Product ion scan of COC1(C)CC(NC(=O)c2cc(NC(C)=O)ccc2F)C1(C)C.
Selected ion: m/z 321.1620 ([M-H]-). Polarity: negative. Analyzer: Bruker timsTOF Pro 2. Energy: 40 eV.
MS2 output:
strong (30-100%): 110.041 [C6H5FN-]	132.046 [C8H6NO-]	152.051 [C8H7FNO-]. medium (5-30%): 82.030	136.020 [C7H3FNO-]	249.105 [C13H14FN2O2-]. weak (0-5%): 90.035 [C6H4N-]	221.071.
Collision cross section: 183.8
